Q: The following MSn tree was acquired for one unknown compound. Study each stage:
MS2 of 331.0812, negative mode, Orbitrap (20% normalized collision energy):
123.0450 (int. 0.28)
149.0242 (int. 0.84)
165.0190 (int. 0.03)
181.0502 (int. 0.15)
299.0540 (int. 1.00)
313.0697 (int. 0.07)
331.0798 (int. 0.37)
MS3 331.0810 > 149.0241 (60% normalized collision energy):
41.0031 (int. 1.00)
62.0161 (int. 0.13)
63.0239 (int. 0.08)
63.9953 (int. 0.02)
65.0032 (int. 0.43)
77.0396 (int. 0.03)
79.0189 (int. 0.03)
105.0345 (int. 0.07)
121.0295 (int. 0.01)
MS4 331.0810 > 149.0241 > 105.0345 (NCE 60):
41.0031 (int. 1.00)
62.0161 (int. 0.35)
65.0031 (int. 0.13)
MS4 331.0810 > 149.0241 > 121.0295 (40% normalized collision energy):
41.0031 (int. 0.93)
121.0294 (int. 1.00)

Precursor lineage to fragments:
C17H15O7- -(C9H10O4)-> C8H5O3- -(CO2)-> C7H5O-
C17H15O7- -(C9H10O4)-> C8H5O3- -(CO)-> C7H5O2-
- What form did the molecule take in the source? [M-H]-
- Elemental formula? C17H16O7
- Chemical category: Benzene and substituted derivatives / Benzophenones
- NPClassifier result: Polyketides > Aromatic polyketides
- Structure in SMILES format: COC(=O)c1cc(OC)cc(O)c1C(=O)c1c(O)cc(C)cc1O
- Annotated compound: Isosulochrin
- What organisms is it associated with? Pestalotiopsis fici, Pestalotiopsis theae, Pestalotiopsis guepinii
